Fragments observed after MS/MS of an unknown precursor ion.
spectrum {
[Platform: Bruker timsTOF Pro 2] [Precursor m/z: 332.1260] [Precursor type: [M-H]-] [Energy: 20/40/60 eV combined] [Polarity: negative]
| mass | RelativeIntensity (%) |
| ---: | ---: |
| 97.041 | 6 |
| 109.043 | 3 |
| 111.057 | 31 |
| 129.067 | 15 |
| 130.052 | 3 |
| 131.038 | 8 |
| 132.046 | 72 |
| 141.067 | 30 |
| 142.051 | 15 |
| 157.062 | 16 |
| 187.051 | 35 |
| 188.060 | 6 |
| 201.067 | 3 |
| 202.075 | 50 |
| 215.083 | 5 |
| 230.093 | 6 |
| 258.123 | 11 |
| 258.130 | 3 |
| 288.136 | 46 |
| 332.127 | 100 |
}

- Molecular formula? C16H19N3O5
- Identified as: 4-{[3-(3-methoxy-4-methylphenyl)-1,2,4-oxadiazol-5-yl]methyl}morpholine-3-carboxylic acid
- Putative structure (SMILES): COc1cc(-c2noc(CN3CCOCC3C(=O)O)n2)ccc1C
